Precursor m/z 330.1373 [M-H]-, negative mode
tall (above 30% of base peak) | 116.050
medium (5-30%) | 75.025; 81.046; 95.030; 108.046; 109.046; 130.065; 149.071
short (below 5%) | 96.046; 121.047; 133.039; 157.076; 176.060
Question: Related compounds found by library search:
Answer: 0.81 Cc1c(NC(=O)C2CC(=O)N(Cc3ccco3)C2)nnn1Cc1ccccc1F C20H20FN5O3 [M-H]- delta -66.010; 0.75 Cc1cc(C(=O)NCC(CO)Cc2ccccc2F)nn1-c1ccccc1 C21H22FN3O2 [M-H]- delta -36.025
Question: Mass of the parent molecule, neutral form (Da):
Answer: 331.1445
Question: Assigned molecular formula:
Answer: C16H18FN5O2
Question: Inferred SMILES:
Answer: Cc1c(NC(=O)C2(C)CNC(=O)C2)nnn1Cc1ccccc1F
Question: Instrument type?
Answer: Bruker timsTOF Pro 2
Question: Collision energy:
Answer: 60 eV
Question: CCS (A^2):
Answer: 183.5
